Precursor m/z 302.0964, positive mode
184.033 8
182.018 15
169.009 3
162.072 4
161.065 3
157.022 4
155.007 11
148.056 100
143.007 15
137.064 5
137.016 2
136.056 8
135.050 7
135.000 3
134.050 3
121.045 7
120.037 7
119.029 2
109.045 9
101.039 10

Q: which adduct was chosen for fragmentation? [M+H]+. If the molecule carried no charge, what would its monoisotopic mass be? 301.0881. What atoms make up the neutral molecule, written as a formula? C14H17ClFNO3. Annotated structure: CCC(C(=O)O)N1CCOC(c2ccc(F)cc2Cl)C1. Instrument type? Bruker timsTOF Pro 2. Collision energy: 60 eV. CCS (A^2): 166.0.
